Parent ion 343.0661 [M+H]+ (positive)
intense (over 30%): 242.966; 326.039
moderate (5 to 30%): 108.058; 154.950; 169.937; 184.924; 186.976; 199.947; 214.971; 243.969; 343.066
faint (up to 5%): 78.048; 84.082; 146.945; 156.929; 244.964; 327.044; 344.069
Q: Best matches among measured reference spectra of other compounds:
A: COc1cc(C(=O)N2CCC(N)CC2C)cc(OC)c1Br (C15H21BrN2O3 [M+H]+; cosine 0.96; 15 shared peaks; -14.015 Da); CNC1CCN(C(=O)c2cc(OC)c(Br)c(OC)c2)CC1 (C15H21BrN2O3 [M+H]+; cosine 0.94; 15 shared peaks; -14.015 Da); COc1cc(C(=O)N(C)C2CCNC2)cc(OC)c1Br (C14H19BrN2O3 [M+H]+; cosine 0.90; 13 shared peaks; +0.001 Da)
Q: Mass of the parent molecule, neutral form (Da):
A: 342.0579
Q: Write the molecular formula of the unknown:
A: C14H19BrN2O3
Q: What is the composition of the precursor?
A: C14H20BrN2O3+
Q: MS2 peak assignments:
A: 326.039 C14H17BrNO3+; 242.966 C9H8BrO3+; 214.971 C8H8BrO2+; 199.947 C7H5BrO2+; 154.950 C6H4Br+
Q: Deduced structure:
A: COc1cc(C(=O)N2CCCC(N)C2)cc(OC)c1Br
Q: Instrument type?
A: Bruker timsTOF Pro 2
Q: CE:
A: stepped 20/40/60 eV
Q: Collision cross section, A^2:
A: 178.4
